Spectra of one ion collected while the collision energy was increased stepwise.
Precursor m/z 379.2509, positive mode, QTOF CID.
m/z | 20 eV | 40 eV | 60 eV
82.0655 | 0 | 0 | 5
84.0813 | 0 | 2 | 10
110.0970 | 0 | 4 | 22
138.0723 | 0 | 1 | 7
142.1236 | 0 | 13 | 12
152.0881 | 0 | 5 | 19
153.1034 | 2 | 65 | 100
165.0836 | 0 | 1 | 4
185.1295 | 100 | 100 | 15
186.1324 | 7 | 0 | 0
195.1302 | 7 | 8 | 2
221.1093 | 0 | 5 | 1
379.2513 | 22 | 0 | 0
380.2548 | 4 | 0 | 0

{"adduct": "[M+H]+", "fragments": "185.1295 C9H17N2O2+; 152.0881 C9H11FN+; 142.1236 C8H16NO+; 110.0970 C7H12N+", "formula": "C20H31FN4O2", "smiles": "O(C)CCN1CCC(NC(=O)N2CCN(c3ccccc3F)CC2C)CC1"}
